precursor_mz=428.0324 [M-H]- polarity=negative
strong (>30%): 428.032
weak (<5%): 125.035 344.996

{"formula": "C19H13Cl2N5O3", "groups": "amide; benzene ring; furan; pyrazole; pyrimidine; aryl chloride", "smiles": "Cc1cc(=O)nc(-n2nc(-c3ccco3)cc2NC(=O)c2ccc(Cl)cc2Cl)[nH]1", "instrument": "Orbitrap ID-X", "collision_energy": "NCE 20%"}
